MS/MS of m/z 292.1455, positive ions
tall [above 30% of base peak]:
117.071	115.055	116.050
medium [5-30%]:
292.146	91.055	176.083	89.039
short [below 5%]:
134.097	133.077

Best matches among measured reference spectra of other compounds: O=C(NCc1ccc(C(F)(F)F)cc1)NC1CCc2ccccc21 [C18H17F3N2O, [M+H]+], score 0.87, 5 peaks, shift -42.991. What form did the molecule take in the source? [M+H]+. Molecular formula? C18H17N3O. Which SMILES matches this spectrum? N#Cc1ccc(CNC(=O)NC2Cc3ccccc3C2)cc1. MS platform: Bruker timsTOF Pro 2. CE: 20/40/60 eV combined.
